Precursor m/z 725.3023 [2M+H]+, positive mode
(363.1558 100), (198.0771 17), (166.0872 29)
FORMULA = C18H22N2O6
SMILES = COc1cc(OC)cc(N2CC(C(=O)N3CCC(C(=O)O)C3)CC2=O)c1
INSTRUMENT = Bruker timsTOF Pro 2
COLLISION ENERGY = 20/40/60 eV combined
CCS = 260.9
